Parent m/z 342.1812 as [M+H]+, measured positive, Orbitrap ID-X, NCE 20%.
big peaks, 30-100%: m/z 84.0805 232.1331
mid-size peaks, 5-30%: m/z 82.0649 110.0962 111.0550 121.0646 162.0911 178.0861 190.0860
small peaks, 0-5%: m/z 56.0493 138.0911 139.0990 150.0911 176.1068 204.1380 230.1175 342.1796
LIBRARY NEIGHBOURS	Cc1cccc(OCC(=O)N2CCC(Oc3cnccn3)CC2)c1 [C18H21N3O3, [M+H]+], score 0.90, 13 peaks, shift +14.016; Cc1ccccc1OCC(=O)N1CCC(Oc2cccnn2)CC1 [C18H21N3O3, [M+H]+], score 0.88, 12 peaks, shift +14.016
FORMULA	C19H23N3O3
FRAGMENTS	232.1331 C14H18NO2+; 162.0911 C10H12NO+; 121.0646 C8H9O+; 111.0550 C5H7N2O+; 84.0805 C5H10N+
DIAGNOSTIC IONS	84.0805 = tetrahydropyridinium (piperidine type)
SMILES	Cc1cnc(OC2CCN(C(=O)C(C)Oc3ccccc3)CC2)nc1
